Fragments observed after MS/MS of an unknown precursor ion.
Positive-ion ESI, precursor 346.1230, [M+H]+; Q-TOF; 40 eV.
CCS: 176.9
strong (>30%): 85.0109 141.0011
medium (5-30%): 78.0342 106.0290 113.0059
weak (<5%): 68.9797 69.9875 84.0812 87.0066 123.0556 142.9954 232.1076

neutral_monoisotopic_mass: 345.1147. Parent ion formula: C17H20N3O3S+. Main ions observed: 141.0011 C6H5O2S+, 106.0290 C6H4NO+, 85.0109 C4H5S+. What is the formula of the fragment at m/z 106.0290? C6H4NO+. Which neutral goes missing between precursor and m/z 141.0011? C11H15N3O. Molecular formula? C17H19N3O3S. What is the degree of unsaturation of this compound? 10. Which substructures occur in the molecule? amide, thioether, pyridine, piperidine, furan. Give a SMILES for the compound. CSc1ccc(C(=O)N2CCC(NC(=O)c3cccnc3)CC2)o1. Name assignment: N-{1-[5-(methylsulfanyl)furan-2-carbonyl]piperidin-4-yl}pyridine-3-carboxamide.
